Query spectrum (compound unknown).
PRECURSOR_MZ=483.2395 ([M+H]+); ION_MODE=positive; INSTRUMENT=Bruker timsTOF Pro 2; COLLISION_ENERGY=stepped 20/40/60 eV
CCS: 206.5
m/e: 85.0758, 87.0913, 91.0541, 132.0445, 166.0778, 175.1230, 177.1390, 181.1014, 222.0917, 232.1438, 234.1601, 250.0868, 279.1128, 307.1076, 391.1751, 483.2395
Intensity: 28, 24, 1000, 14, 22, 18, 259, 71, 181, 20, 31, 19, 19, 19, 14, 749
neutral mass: 482.2318
precursor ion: C29H31N4O3+
fragments: 222.0917 C15H12NO+, 177.1390 C11H17N2+, 91.0541 C7H7+
diagnostic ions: 91.0541 = benzyl/tropylium
formula: C29H30N4O3
rdbe: 17
smiles: O=C(NCC(=O)N1CCN(Cc2ccccc2)CC1)C1c2ccccc2C(=O)N1Cc1ccccc1
